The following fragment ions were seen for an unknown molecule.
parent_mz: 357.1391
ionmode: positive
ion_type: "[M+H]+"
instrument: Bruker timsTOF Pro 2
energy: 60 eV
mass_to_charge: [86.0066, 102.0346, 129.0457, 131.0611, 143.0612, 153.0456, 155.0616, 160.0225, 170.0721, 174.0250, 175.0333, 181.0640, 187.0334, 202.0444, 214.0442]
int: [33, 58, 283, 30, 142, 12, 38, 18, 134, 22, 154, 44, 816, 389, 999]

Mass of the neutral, [M+H]+ basis: 357.1391 - 1.0073 = 356.1318 Da
formula_candidates=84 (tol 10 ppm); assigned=C18H20N4O2S; error=+3.2 ppm; rdbe=11
Explained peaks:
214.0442 C11H8N3S+, loss of C7H13NO2
202.0444 C10H8N3S+, loss of C8H13NO2
170.0721 C10H8N3+, loss of C8H13NO2S
143.0612 C9H7N2+, loss of C9H14N2O2S
129.0457 C8H5N2+, loss of C10H16N2O2S
102.0346 C7H4N+, loss of C11H17N3O2S
86.0066 C3H4NS+, loss of C15H17N3O2
The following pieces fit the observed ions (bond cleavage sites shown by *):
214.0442 *Cn1c(-c2cscn2)nc2ccccc21
202.0444 *n1c(-c2cscn2)nc2ccccc21
129.0457 *Cn1c(*)nc2ccccc21
86.0066 *c1cscn1
Everything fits O=C(Cn1c(-c2cscn2)nc2ccccc21)NCC1CCOCC1, a C18H20N4O2S molecule.
